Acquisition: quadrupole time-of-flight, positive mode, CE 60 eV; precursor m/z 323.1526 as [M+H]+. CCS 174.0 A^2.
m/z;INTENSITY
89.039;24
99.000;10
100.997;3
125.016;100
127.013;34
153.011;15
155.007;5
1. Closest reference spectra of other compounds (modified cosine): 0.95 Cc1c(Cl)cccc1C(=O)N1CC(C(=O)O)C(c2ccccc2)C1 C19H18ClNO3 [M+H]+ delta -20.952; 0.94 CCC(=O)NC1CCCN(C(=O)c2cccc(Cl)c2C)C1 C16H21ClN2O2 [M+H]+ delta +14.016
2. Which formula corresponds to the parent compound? C17H23ClN2O2
3. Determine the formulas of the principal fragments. 153.011 C8H6ClO+, 125.016 C7H6Cl+, 89.039 C7H5+
4. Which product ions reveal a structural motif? 125.016 = chlorobenzyl
5. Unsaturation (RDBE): 7
6. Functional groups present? amide, benzene ring, piperidine, aryl chloride
7. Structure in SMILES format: CC(=O)NC(C)C1CCN(C(=O)c2cccc(Cl)c2C)CC1
